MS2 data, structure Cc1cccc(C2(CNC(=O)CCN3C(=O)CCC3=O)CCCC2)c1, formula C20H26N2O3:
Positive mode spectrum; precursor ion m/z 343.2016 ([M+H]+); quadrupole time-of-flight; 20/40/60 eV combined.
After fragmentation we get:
Dominant (> 30 %): 105.0706; 154.0504; 343.2019. Intermediate (5–30 %): 79.0553; 126.0555; 171.0769; 173.1333; 190.1597. Minor (≤ 5 %): 77.0394; 81.0706; 103.0553; 112.0400; 131.0864.
CCS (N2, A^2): 186.6
